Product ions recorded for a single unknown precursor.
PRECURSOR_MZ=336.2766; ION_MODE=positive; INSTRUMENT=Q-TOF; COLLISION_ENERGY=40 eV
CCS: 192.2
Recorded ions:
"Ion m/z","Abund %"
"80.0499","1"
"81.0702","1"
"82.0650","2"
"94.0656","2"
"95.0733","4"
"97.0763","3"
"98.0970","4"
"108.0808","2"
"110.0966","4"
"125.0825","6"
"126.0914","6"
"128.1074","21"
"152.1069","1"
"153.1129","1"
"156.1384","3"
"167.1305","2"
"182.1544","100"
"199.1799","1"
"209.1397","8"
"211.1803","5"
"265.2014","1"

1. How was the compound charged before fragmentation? [M+H]+
2. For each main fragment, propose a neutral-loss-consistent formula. 211.1803 C12H23N2O+, 182.1544 C11H20NO+, 128.1074 C7H14NO+, 126.0914 C7H12NO+, 125.0825 C5H9N4+
3. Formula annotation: C18H33N5O
4. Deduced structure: CC(C)(C)C(=O)N1CCN(Cc2cn(C(C)(C)C)nn2)C(C)(C)C1
5. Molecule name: 1-{4-[(1-tert-butyl-1H-1,2,3-triazol-4-yl)methyl]-3,3-dimethylpiperazin-1-yl}-2,2-dimethylpropan-1-one
